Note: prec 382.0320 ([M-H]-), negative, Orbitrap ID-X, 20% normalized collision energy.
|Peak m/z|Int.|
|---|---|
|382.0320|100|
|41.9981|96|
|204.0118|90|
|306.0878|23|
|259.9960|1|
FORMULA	C18H13N3O3S2
FRAGMENTS	41.9981 CNO-
DIAGNOSTIC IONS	41.9981 = cyanate
SMILES	O=C1NC(c2ccc3c(c2)OCO3)Nc2c1sc(=S)n2-c1ccccc1
